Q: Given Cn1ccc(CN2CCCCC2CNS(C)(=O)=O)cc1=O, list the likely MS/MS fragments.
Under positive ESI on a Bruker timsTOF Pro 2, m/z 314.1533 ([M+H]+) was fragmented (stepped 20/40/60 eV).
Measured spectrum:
Ion m/z|Intensity %
84.081|9
94.065|23
110.060|17
122.060|6
123.068|8
191.085|5
219.149|9
314.154|100
CCS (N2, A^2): 165.6
